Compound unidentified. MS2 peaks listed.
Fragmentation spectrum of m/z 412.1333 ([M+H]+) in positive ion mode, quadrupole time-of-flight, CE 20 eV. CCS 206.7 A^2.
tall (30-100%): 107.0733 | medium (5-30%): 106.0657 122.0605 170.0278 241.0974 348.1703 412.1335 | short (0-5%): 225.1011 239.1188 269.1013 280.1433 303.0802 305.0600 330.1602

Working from [M+H]+: M = 412.1333 - 1.0073 = 411.1260 Da.
The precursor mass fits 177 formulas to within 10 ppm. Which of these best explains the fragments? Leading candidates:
C18H22FN3O5S -1.0 ppm, 90%
C13H23ClFN7O3S +1.1 ppm, 90%
C21H21N3O4S +1.8 ppm, 100%
Formula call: C21H21N3O4S | +1.8 ppm | RDBE 13
Main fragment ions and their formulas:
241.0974 C14H13N2O2+, loss of C7H9NO2S
170.0278 C7H8NO2S+, loss of C14H14N2O2
107.0733 C7H9N+, loss of C14H13N2O4S
106.0657 C7H8N+, loss of C14H14N2O4S
The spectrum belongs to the C21H21N3O4S compound c1ccc(C)cc1NS(=O)(=O)c1cc(NC(=O)c2cc(C3CC3)on2)ccc1C.
